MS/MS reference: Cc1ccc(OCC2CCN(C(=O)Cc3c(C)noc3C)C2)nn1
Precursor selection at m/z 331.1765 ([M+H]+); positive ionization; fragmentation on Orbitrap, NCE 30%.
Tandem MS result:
84.081	100	C5H10N+
221.129	33	C12H17N2O2+
194.129	21	C10H16N3O+
110.060	12	C6H8NO+
331.176	8	C17H23N4O3+
138.055	7	C7H8NO2+
111.055	5	C5H7N2O+
56.049	3	C3H6N+
165.102	3	C9H13N2O+
177.102	2	C10H13N2O+
176.118	2	C10H14N3+
